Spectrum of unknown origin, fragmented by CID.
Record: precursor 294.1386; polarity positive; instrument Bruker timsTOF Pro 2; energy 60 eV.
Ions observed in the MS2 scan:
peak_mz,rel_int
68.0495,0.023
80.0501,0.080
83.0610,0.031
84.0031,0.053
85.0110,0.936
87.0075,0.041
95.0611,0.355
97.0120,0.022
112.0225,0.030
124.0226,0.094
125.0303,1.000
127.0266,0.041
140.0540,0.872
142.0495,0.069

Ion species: [M+H]+. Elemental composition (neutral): C13H19N5OS. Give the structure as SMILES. CCc1nc(C(C)NC(=O)NCc2ccnn2C)cs1.
